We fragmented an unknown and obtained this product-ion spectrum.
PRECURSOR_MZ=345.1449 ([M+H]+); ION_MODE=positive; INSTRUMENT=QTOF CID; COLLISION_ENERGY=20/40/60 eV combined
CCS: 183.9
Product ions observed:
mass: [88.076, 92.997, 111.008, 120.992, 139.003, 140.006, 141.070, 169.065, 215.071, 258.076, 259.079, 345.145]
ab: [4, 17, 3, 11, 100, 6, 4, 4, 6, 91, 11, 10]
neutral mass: 344.1372
neutral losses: C4H9NO (morpholine) to 258.076
formula: C18H20N2O5
rdbe: 10
groups: carboxylic acid; amide; tertiary amine; benzene ring; morpholine; furan
smiles: O=C(O)c1coc(C(=O)NCC(c2ccccc2)N2CCOCC2)c1
